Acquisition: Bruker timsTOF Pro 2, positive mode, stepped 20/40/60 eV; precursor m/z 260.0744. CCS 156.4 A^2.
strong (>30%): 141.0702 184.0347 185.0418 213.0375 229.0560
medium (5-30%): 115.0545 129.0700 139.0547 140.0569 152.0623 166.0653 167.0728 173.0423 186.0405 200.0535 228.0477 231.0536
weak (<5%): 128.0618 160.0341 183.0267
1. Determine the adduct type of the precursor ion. [M+H]+
2. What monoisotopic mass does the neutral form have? 259.0667
3. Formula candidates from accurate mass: C6H15ClFN5OS (+0.5 ppm), C14H13NO2S (+1.6 ppm), C8H19Cl2N3S (-2.1 ppm), C11H14FNO3S (-2.8 ppm); 22 CHNOPSFCl formulas within 10 ppm
4. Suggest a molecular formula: C14H13NO2S
5. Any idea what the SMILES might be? CONC(=O)c1cc2c(s1)-c1ccccc1CC2
6. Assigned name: N-methoxy-4H,5H-naphtho[1,2-b]thiophene-2-carboxamide
